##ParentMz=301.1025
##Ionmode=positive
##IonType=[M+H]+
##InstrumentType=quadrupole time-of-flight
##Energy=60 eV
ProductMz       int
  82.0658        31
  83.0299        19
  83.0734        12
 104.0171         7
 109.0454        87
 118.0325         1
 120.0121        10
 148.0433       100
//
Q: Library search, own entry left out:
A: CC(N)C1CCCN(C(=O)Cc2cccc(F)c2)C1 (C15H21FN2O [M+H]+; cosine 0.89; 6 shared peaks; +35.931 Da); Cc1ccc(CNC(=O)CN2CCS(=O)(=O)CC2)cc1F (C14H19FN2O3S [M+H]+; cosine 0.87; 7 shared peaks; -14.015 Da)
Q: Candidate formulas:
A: C11H11F3N6O (+1.9 ppm), C13H17FN2O3S (+2.8 ppm), C9H16N8S2 (+4.3 ppm), C24H12 (+4.4 ppm), C16H16N2O2S (+6.6 ppm); 47 CHNOPSFCl formulas within 10 ppm
Q: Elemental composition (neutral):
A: C13H17FN2O3S
Q: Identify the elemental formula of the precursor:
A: C13H18FN2O3S+
Q: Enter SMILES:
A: O=C(CN1CCS(=O)(=O)CC1)NCc1ccccc1F
Q: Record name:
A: 2-(1,1-dioxo-1lambda6-thiomorpholin-4-yl)-N-[(2-fluorophenyl)methyl]acetamide
